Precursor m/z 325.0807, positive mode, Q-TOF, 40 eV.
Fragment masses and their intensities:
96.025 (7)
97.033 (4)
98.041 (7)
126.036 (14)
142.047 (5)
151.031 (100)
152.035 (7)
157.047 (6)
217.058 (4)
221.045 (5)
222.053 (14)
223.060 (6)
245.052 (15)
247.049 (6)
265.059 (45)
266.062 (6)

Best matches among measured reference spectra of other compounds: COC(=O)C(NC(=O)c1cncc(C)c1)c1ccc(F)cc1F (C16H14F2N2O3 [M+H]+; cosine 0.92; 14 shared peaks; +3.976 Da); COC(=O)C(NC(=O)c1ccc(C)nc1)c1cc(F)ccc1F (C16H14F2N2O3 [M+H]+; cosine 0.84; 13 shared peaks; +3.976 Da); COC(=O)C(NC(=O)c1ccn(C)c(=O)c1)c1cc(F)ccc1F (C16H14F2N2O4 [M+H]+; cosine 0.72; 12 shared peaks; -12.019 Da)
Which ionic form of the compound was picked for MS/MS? [M+H]+
Q: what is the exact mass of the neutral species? 324.0722
Possible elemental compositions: C9H16N4O7S (-1.7 ppm), C15H11F3N2O3 (+3.8 ppm), C8H19F2N2O5PS (+4.3 ppm); 88 CHNOPSFCl formulas within 10 ppm
Formula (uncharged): C15H11F3N2O3
Main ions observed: 265.059 C13H8F3N2O+, 247.049 C13H6F3N2+, 245.052 C13H7F2N2O+
Give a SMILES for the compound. COC(=O)C(NC(=O)c1cncc(F)c1)c1ccc(F)cc1F
